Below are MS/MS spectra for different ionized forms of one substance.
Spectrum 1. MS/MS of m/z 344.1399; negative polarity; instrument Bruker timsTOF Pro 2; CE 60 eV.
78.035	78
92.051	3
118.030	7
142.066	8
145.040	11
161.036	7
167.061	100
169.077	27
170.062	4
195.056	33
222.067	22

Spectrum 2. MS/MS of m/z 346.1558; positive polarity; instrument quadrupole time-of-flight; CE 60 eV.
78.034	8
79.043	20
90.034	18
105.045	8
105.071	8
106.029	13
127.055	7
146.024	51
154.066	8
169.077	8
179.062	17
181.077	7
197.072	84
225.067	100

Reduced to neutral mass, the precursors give 345.1472 from 344.1399 as [M-H]-; 345.1485 from 346.1558 as [M+H]+.
Question: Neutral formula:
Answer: C21H19N3O2
Question: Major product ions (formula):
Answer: from the [M-H]- precursor, 222.067 C13H8N3O-; 195.056 C12H7N2O-; 169.077 C11H9N2-; 167.061 C11H7N2-; 78.035 C5H4N-
Question: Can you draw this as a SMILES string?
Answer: CC(NC(=O)c1ccccc1NC(=O)c1ccncc1)c1ccccc1
